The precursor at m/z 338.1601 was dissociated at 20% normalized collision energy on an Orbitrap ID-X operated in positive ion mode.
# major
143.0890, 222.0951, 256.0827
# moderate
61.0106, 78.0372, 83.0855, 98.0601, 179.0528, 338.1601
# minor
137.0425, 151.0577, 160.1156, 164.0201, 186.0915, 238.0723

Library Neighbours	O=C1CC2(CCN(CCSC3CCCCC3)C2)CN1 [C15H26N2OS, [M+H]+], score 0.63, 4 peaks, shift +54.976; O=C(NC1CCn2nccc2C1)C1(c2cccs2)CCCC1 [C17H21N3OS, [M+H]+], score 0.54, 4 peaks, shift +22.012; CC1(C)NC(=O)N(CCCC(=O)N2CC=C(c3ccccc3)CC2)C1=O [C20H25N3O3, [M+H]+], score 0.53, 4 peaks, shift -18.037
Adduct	[M+H]+
Formula	C18H27NOS2
Rdbe	6
Smiles	Cc1ccc(SCCC(=O)NCCSC2CCCCC2)cc1
Name	N-[2-(cyclohexylsulfanyl)ethyl]-3-[(4-methylphenyl)sulfanyl]propanamide
